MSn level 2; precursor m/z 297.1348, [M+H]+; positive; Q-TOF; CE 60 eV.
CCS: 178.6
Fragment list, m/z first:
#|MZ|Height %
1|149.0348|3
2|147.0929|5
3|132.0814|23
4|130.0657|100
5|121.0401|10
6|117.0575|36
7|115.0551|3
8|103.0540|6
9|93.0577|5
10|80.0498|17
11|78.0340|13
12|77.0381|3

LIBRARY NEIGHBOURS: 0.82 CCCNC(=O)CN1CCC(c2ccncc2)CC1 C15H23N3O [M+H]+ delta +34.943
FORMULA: C16H16N4O2
FRAGMENTS: 132.0814 C9H10N+, 130.0657 C9H8N+, 121.0401 C6H5N2O+, 117.0575 C8H7N+, 103.0540 C8H7+, 93.0577 C6H7N+, 80.0498 C5H6N+, 78.0340 C5H4N+
SMILES: NC(=O)c1ccc(C(=O)N2CCCC2c2ccncc2)cn1
NAME: 5-[2-(pyridin-4-yl)pyrrolidine-1-carbonyl]pyridine-2-carboxamide
